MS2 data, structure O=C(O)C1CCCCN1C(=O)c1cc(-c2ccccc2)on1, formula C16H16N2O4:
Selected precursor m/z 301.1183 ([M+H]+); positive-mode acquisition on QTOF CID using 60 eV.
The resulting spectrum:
77.039	648
84.081	43
89.039	336
90.034	29
105.034	999
110.060	34
114.047	67
116.050	605
127.042	55
128.049	30
144.046	27
172.040	305
Collision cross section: 170.7
